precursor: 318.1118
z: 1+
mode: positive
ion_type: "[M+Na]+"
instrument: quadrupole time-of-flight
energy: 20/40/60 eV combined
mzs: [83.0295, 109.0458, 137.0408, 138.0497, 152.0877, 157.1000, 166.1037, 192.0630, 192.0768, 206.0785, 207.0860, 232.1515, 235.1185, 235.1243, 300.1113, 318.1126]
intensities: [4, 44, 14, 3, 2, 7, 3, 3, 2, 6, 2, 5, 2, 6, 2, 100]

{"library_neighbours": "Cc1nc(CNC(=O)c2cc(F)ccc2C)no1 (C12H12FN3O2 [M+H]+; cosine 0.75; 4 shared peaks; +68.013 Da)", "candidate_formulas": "C15H18FNO4 (+2.0 ppm), C8H15F2N7O3 (+7.2 ppm), C12H18N5O2P (+9.4 ppm), C12H22FNO4S (-9.4 ppm); 26 CHNOPSFCl formulas within 10 ppm", "formula": "C15H18FNO4", "fragments": "206.0785 C9H13NNaO3+; 137.0408 C8H6FO+; 109.0458 C7H6F+", "diagnostic_ions": "109.0458 = fluorobenzyl", "smiles": "CCC(Oc1ccccc1F)C(=O)N1CCC(C(=O)O)C1"}
